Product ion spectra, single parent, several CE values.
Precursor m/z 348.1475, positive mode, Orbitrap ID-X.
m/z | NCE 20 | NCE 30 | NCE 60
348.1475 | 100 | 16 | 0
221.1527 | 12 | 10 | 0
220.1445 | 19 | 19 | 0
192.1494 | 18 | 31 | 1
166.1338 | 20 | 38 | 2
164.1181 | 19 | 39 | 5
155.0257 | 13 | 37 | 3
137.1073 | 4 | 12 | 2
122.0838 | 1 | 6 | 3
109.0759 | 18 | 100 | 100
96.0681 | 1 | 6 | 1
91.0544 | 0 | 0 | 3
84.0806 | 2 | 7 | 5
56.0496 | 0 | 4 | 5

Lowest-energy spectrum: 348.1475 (C18H23ClN3O2+) on top. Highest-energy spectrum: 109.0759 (C6H9N2+) on top.
{"adduct": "[M+H]+", "fragments": "220.1445 C12H18N3O+, 192.1494 C11H18N3+, 166.1338 C9H16N3+, 164.1181 C9H14N3+, 155.0257 C8H8ClO+, 137.1073 C8H13N2+, 109.0759 C6H9N2+", "formula": "C18H22ClN3O2", "smiles": "Clc1ccccc1OC(C)C(=O)N1CCC(c2ccnn2C)CC1"}
